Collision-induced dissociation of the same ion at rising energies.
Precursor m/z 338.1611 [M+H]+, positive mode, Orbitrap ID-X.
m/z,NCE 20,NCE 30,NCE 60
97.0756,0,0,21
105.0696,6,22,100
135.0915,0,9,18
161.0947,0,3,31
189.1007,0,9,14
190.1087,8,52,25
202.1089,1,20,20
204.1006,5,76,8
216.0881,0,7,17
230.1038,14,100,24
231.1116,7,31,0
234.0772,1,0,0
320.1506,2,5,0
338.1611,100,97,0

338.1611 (C18H20N5O2+) is most intense at low collision energy but is overtaken by 105.0696 (C8H9+) at high collision energy.
Which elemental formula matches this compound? C18H19N5O2. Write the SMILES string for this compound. Cc1cc(C)n(-c2cc(NC(=O)COc3ccccc3C)ncn2)n1.
